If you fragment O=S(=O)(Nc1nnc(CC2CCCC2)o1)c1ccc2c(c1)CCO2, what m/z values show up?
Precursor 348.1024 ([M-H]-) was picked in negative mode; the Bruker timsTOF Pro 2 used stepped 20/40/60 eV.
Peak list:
> 30 % | 223.0187 348.1031 [C16H18N3O4S-] 183.0125 [C8H7O3S-]
5–30 % | 119.0498 [C8H7O-]
≤ 5 % | 118.0419 [C6H4N3-] 103.9681 165.0907 134.0370 158.0483 159.0558
Collision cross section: 184.8
